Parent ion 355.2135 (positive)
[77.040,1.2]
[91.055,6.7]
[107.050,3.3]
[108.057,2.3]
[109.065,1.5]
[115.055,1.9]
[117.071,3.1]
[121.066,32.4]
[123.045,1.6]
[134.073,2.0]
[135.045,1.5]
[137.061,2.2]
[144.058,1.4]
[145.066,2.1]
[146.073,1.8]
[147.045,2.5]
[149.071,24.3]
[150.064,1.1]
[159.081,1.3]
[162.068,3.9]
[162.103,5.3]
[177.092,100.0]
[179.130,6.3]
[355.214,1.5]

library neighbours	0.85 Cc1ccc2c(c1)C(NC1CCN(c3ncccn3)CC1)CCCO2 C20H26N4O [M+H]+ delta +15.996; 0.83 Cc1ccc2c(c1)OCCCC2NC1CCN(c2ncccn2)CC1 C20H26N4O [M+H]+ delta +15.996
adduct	[M+H]+
candidate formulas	C13H26N10S (-0.1 ppm), C20H26N4O2 (+1.8 ppm), C14H28F2N4O4 (-4.6 ppm), C15H26F4N4O (+5.5 ppm); 41 CHNOPSFCl formulas within 10 ppm
formula	C20H26N4O2
smiles	COc1ccc2c(c1)C(NC1CCN(c3ncccn3)CC1)CCCO2
name	N-(7-methoxy-2,3,4,5-tetrahydro-1-benzoxepin-5-yl)-1-(pyrimidin-2-yl)piperidin-4-amine
instrument	Bruker timsTOF Pro 2
collision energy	stepped 20/40/60 eV
ccs	187.2
